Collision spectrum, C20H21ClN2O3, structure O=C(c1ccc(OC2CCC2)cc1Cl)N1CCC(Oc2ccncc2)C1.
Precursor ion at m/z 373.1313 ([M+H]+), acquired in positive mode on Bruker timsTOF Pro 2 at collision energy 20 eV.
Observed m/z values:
s over 30%:
373.1325 [C20H22ClN2O3+], 278.0952 [C15H17ClNO2+], 209.0372 [C11H10ClO2+]
m 5 to 30%:
154.9902 [C7H4ClO2+], 96.0453 [C5H6NO+]
